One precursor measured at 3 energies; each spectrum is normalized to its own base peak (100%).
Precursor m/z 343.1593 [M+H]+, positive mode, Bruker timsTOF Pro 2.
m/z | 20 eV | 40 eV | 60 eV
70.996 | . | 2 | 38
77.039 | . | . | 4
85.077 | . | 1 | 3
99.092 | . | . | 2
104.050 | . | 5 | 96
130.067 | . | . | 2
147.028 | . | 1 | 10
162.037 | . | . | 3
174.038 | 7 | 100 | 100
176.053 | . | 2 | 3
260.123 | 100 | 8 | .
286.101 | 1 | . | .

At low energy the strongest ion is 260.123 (C14H18N3S+), but at high energy 174.038 (C10H8NS+) outgrows it.
fragments: 260.123 C14H18N3S+, 174.038 C10H8NS+
formula: C18H22N4OS
smiles: O=C(NC1CC1)N1CCN(Cc2csc(-c3ccccc3)n2)CC1
